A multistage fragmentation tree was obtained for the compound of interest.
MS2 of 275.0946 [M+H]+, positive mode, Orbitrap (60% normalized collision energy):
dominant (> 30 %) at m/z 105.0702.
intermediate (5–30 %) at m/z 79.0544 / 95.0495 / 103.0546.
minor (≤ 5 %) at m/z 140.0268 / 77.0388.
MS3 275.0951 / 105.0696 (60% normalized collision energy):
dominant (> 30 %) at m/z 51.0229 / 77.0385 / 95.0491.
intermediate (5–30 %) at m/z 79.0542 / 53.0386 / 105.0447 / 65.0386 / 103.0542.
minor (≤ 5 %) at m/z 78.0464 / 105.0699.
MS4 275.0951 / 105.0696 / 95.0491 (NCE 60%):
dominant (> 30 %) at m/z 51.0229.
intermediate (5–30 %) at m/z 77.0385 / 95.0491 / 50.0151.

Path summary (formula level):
C15H16ClN2O+, minus C7H7ClN2O gives C8H9+
1. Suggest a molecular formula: C15H15ClN2O
2. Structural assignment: Cc1ccccc1CNc1cc(C(N)=O)ccc1Cl
